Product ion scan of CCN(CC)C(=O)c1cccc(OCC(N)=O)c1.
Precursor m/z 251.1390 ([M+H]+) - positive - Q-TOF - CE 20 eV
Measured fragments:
strong (>30%): 251.1405 [C13H19N2O3+] 194.1190 [C11H16NO2+] 178.0511 [C9H8NO3+]
medium (5-30%): 206.1186 [C12H16NO2+] 161.0245 [C9H5O3+] 121.0294 [C7H5O2+]
weak (<5%): 234.1134 [C13H16NO3+] 178.1235 [C11H16NO+] 178.0874 [C10H12NO2+] 100.0765 [C5H10NO+]
